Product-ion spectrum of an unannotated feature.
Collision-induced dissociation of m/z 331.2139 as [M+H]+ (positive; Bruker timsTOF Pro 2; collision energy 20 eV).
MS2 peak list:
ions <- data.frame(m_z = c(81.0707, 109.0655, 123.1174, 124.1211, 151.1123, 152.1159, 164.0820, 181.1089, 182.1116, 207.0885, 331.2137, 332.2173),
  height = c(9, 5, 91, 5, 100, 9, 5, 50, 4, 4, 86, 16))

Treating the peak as [M+H]+ leaves a neutral of 331.2139 - 1.0073 = 330.2066 Da.
Even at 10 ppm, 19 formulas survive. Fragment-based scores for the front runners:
C15H27FN4O3 -0.3 ppm, 82%
C18H26N4O2 +3.2 ppm, 84%
C18H34OS2 +4.6 ppm, 84%
C15H30N4O2S -7.0 ppm, 82%
C11H23FN10O +7.8 ppm, 84%
The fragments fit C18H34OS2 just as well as C18H26N4O2, but the true formula is C18H26N4O2 (+3.2 ppm, RDBE 8).
Reading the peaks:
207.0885 C9H11N4O2+, loss of C9H16
181.1089 C8H13N4O+, loss of C10H14O
164.0820 C8H10N3O+, loss of C10H17NO
151.1123 C10H15O+, loss of C8H12N4O
123.1174 C9H15+, loss of C9H12N4O2
109.0655 C7H9O+, loss of C11H18N4O
81.0707 C6H9+, loss of C12H18N4O2
Annotated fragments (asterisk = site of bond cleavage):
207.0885 *C(=O)NC1CCN(c2ncc[nH]c2=O)C1
181.1089 *NC1CCN(c2ncc[nH]c2=O)C1
164.0820 *C1CCN(c2ncc[nH]c2=O)C1
151.1123 *C(=O)C1C(C=C(C)C)C1(C)C
Pretty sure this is CC1(C)C(C=C(C)C)C1C(=O)NC1CCN(c2ncc[nH]c2=O)C1 - formula checks out as C18H26N4O2.
